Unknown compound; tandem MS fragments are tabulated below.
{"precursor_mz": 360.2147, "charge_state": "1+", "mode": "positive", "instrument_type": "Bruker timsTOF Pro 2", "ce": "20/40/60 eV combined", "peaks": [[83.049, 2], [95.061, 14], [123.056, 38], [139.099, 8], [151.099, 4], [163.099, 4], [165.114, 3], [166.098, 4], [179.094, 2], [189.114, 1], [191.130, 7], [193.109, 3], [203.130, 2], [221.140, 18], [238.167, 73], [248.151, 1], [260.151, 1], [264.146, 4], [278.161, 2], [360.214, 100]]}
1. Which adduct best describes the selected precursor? [M+H]+
2. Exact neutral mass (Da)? 359.2070
3. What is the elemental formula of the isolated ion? C17H26N7O2+
4. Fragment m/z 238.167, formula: C11H20N5O+
5. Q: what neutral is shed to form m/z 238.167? C6H6N2O
6. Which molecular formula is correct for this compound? C17H25N7O2
7. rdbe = 9
8. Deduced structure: Cc1cncn1CC(=O)NC1CCOCC1Nc1cc(N(C)C)ncn1
